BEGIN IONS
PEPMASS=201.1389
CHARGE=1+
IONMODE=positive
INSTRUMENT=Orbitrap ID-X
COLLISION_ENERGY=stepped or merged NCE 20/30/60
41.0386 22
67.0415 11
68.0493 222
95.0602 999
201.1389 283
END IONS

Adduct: [M+H]+
Fragments: 95.0602 C5H7N2+
Formula: C13H16N2
Rdbe: 7
Class: Benzene and substituted derivatives / Xylenes
Groups: benzene ring, imidazole
Smiles: Cc1cccc(C(C)c2cnc[nH]2)c1C
Name: 4-[(1S)-1-(2,3-dimethylphenyl)ethyl]-1H-imidazole
